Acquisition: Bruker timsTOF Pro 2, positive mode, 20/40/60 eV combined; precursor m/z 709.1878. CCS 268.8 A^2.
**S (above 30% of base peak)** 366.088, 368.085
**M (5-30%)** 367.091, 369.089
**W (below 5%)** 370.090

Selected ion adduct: [2M+Na]+
Q: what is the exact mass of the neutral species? 343.0987
So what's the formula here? C16H19ClFNO4
Key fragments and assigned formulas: 366.088 C16H19ClFNNaO4+
